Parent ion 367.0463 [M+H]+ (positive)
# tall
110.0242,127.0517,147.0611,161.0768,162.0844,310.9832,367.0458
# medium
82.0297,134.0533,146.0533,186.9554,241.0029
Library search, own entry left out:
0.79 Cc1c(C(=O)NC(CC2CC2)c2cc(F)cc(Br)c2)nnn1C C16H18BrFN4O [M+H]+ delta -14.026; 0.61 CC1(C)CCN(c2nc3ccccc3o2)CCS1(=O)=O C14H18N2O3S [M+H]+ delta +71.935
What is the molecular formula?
C16H16BrFN2O2
Candidate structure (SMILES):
Cc1cc(C(=O)NC(CC2CC2)c2cc(F)cc(Br)c2)on1
Instrument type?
Bruker timsTOF Pro 2
Which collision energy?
stepped 20/40/60 eV
